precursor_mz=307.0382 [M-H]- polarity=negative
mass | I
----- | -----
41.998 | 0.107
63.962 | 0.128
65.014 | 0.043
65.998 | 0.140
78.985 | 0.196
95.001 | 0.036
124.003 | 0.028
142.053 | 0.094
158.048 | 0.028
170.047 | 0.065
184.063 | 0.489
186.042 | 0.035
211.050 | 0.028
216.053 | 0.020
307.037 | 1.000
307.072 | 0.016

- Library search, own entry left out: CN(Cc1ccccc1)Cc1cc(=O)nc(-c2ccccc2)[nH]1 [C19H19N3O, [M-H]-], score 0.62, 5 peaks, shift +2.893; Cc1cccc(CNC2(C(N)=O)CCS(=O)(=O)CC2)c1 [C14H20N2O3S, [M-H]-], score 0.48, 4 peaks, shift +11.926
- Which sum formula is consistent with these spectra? C13H12N2O5S
- Compound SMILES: COC(=O)c1c(S(C)(=O)=O)[nH]c(-c2ccccc2)nc1=O
- Which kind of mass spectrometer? Orbitrap ID-X
- Which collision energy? NCE 20/45/60 merged
